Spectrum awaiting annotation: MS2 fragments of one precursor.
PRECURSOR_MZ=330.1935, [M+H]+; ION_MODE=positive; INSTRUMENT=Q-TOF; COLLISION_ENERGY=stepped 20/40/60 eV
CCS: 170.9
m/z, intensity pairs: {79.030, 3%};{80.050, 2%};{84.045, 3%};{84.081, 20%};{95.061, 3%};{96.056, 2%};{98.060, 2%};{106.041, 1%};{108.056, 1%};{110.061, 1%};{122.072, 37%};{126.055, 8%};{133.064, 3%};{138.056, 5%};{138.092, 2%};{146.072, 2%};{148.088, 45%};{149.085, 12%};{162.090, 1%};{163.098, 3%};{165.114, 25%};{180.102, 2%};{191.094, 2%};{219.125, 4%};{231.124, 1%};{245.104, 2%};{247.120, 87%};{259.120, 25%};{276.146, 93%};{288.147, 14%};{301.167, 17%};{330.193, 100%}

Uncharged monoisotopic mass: 329.1852. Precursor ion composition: C17H24N5O2+. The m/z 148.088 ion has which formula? C8H10N3+. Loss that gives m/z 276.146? C4H6. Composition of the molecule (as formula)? C17H23N5O2. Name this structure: 1-(cyclopropylmethyl)-4-[4-(pyrimidin-2-yl)piperazine-1-carbonyl]pyrrolidin-2-one. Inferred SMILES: O=C1CC(C(=O)N2CCN(c3ncccn3)CC2)CN1CC1CC1.
